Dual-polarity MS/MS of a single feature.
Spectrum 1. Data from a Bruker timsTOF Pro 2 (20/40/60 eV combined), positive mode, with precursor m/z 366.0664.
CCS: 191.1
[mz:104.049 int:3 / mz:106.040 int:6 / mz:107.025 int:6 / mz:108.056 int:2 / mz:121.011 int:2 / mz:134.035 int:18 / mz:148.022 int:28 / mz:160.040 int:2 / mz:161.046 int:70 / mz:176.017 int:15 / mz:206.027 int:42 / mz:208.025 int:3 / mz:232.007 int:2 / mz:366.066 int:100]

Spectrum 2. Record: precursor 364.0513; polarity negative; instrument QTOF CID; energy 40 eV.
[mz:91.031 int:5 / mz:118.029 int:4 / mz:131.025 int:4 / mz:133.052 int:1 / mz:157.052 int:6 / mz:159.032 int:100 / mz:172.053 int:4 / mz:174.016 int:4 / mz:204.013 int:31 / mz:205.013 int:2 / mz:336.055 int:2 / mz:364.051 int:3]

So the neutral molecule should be 365.0591 from 366.0664 as [M+H]+; 365.0586 from 364.0513 as [M-H]-.
Q: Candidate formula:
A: C17H11N5O3S
Q: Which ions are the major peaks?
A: from the [M+H]+ precursor, 206.027 C10H8NO2S+, 176.017 C9H6NOS+, 161.046 C7H5N4O+, 148.022 C8H6NS+
Q: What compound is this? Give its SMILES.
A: c1cc2c(cc1-c1nc(C(=O)Nc3ccc4nncn4c3)cs1)OCO2
